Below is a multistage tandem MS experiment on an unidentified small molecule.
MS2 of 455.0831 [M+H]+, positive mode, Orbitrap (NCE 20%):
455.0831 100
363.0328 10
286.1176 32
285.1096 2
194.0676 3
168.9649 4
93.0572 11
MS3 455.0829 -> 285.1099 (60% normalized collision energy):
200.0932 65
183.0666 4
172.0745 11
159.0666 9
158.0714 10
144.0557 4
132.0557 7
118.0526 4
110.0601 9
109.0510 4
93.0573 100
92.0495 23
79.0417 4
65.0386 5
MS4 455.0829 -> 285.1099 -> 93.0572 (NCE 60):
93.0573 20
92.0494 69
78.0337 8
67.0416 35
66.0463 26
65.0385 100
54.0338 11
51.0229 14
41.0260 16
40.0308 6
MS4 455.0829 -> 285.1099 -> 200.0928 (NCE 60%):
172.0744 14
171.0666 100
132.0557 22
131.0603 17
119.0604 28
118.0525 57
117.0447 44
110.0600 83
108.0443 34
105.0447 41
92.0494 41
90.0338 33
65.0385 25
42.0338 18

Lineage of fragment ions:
C20H20BrN6O2+ -(C7H7Br)-> C13H13N6O2+ -(C7H6N5O2)-> C6H7N+
So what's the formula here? C20H19BrN6O2. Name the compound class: Organoheterocyclic compounds > Imidazopyrimidines > Purines and purine derivatives. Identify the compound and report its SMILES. c12c(=O)n(C)c(=O)n(C)c1nc(NCc1cccnc1)n2Cc1cccc(Br)c1.
